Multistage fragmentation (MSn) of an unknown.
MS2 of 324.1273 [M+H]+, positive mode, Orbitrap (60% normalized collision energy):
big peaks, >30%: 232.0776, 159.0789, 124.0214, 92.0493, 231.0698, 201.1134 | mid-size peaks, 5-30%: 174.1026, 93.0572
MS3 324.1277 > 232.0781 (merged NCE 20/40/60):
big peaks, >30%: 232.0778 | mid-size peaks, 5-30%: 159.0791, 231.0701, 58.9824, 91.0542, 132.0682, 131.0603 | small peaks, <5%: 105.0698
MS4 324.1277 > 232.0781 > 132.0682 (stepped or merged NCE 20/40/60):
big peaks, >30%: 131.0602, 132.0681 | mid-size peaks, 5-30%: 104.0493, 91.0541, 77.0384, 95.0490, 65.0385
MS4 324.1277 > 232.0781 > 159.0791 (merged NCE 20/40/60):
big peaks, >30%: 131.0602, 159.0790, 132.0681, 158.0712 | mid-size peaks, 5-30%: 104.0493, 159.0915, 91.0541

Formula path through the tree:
C17H18N5S+ -(C6H6N)-> C11H12N4S+
{"formula": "C17H17N5S", "smiles": "N1(c2ccc(C)cc2)CCn2c(SCc3ccccn3)nnc21"}
